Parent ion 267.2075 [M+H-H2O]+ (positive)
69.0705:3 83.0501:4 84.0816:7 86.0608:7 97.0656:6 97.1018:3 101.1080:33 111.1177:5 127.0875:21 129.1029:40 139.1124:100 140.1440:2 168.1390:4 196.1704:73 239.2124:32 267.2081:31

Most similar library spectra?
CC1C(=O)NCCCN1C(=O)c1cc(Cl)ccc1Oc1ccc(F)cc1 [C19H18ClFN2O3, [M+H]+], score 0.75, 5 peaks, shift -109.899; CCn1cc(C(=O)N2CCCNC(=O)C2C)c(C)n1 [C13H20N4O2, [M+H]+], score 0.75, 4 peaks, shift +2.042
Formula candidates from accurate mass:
C15H28N2O3 (+2.8 ppm), C13H25FN6 (-5.9 ppm), C15H28F4 (-6.8 ppm), C10H26F2N6O (-9.9 ppm); 5 CHNOPSFCl formulas within 10 ppm
What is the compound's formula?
C15H28N2O3
Which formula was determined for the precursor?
C15H27N2O2+
Peak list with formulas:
196.1704 C12H22NO+; 139.1124 C9H15O+; 129.1029 C6H13N2O+
What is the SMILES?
CCCC(O)(CCC)CC(=O)N1CCCNC(=O)C1C
Library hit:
4-(3-hydroxy-3-propylhexanoyl)-3-methyl-1,4-diazepan-2-one
Which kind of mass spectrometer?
Bruker timsTOF Pro 2
Collision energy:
stepped 20/40/60 eV
Collision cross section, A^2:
164.3
